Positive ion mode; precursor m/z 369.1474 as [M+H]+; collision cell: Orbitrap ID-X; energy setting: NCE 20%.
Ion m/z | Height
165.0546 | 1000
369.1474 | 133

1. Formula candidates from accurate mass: C17H24N2O5S (-1.3 ppm), C13H18ClFN10 (+3.5 ppm), C23H19F3O (+3.6 ppm), C18H20N6OS (-4.9 ppm); 49 CHNOPSFCl formulas within 5 ppm
2. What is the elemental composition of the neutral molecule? C17H24N2O5S
3. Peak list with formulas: 165.0546 C9H9O3+
4. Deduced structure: COc1cc(OC)cc(C(=O)N2CCN(C3CCS(=O)(=O)C3)CC2)c1
